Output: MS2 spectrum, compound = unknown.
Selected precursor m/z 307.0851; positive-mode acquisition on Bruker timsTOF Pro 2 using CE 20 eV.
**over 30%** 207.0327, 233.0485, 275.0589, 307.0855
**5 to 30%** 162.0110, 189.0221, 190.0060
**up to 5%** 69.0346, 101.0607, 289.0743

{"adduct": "[M+H]+", "formula": "C15H15ClN2O3", "smiles": "COC(=O)CC(C)NC(=O)c1ccc2ccc(Cl)cc2n1"}
